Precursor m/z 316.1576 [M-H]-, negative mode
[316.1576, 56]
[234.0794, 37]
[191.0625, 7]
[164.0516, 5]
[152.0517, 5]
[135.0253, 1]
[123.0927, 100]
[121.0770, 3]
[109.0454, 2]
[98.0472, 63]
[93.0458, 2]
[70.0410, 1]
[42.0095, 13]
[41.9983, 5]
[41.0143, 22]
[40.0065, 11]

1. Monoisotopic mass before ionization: 317.1652
2. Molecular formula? C16H20FN5O
3. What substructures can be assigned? amide; benzene ring; aryl fluoride
4. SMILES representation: O=C(Cc1ccc(F)cc1)NCc1nnnn1C1CCCCC1
5. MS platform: Orbitrap ID-X, MSn scans merged into one pseudo-MS2
6. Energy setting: stepped or merged NCE 20/30/40/60
